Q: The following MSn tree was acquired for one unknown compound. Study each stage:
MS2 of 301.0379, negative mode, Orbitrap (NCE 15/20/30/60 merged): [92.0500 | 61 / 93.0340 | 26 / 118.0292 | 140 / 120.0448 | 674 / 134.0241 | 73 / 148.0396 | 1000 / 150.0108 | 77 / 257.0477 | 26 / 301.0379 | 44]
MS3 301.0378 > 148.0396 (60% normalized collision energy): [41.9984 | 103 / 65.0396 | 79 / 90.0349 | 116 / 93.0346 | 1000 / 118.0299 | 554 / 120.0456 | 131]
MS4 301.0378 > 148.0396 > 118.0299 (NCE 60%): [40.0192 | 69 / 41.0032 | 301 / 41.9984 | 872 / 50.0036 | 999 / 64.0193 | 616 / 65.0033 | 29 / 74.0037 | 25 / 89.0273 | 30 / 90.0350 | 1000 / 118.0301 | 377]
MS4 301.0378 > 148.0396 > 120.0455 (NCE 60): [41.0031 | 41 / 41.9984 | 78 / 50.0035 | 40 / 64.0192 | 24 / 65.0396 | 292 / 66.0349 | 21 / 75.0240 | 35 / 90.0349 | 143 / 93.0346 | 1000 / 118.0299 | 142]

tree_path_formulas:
C15H10ClN2O3- -(C7H4ClNO)-> C8H6NO2- -(CH2O)-> C7H4NO-
C15H10ClN2O3- -(C7H4ClNO)-> C8H6NO2- -(CO)-> C7H6NO-
Q: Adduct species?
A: [M-H]-
Q: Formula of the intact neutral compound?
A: C15H11ClN2O3
Q: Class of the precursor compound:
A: Organoheterocyclic compounds > Benzoxazoles
Q: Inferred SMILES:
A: O=C(Cn1c(=O)oc2ccccc21)Nc1ccc(Cl)cc1
